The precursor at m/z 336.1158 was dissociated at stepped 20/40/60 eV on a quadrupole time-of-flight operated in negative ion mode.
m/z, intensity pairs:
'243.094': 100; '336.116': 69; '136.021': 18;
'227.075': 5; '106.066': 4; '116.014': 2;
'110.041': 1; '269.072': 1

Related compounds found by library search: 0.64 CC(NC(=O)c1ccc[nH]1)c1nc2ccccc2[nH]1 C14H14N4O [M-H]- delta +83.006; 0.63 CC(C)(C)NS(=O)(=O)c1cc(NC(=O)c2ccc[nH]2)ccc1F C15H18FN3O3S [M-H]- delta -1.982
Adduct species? [M-H]-
Neutral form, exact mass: 337.1227
Write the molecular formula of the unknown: C19H16FN3O2
Major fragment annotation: 243.094 C14H12FN2O-; 227.075 C14H10FNO-; 136.021 C7H3FNO-; 106.066 C7H8N-
What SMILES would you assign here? O=C(Nc1ccc(F)cc1)c1ccc(CNC(=O)c2ccc[nH]2)cc1
